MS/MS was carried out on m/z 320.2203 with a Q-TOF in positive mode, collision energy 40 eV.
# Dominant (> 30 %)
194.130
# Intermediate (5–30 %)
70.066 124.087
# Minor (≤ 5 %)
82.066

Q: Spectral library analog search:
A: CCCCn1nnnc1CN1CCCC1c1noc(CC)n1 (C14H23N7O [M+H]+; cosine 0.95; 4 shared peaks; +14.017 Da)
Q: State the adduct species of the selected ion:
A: [M+H]+
Q: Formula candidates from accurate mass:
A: C12H26FN7O2 (-0.6 ppm), C15H25N7O (+3.0 ppm), C19H29NO3 (-5.4 ppm), C20H27F2N (+5.8 ppm); 14 CHNOPSFCl formulas within 10 ppm
Q: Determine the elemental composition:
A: C15H25N7O
Q: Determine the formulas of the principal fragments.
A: 194.130 C10H16N3O+; 124.087 C6H10N3+; 70.066 C4H8N+
Q: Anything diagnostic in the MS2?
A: 70.066 = pyrrolinium (proline/pyrrolidine immonium)
Q: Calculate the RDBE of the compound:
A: 7
Q: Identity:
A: 1-butyl-5-({2-[5-(propan-2-yl)-1,2,4-oxadiazol-3-yl]pyrrolidin-1-yl}methyl)-1H-1,2,3,4-tetrazole
Q: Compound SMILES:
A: CCCCn1nnnc1CN1CCCC1c1noc(C(C)C)n1
